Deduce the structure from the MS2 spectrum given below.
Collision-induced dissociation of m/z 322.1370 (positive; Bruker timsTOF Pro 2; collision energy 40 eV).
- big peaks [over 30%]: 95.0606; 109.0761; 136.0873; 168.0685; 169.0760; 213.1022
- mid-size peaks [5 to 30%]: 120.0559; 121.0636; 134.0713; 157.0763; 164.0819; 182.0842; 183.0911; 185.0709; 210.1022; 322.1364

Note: [M+H]+ assumed; M = 322.1370 - 1.0073 = 321.1297 Da.
Within 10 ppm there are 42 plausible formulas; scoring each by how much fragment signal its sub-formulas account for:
C9H17F2N9S +0.5 ppm, 100%
C16H17F2N3O2 +2.6 ppm, 100%
C9H20N7O4P -5.3 ppm, 100%
Tie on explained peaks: C16H17F2N3O2 vs C9H17F2N9S. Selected C16H17F2N3O2 at +2.6 ppm, RDBE 9.
Product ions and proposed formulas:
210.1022 C13H12N3+, loss of C3H6F2O2
164.0819 C8H10N3O+, loss of C8H8F2O
136.0873 C7H10N3+, loss of C9H8F2O2
134.0713 C7H8N3+, loss of C9H10F2O2
121.0636 C8H9O+, loss of C8H9F2N3O
120.0559 C6H6N3+, loss of C10H12F2O2
95.0606 C5H7N2+, loss of C11H11F2NO2
Substructure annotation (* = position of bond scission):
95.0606 *c1nccnc1C
The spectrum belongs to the C16H17F2N3O2 compound Cc1nccnc1N1CCOC(c2cccc(OC(F)F)c2)C1.
